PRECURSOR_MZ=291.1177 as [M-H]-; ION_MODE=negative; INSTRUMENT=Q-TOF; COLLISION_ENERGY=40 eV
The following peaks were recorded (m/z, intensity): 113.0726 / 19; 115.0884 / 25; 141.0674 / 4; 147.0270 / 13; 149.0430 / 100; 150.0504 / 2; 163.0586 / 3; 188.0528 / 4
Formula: C15H20N2O2S
Smiles: Cc1ccc2c(c1)SC(C(=O)NCC(=O)NC(C)C)C2
